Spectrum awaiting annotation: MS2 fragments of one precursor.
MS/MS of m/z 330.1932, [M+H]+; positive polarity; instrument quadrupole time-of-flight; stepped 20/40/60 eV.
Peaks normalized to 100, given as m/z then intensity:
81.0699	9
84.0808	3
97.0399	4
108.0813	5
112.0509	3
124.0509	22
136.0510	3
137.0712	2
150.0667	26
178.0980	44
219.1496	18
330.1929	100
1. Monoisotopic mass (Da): 329.1852
2. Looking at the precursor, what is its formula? C17H24N5O2+
3. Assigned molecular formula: C17H23N5O2
4. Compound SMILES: N#CC1(C(=O)NC2CCCN(c3ncc[nH]c3=O)C2)CCCCC1
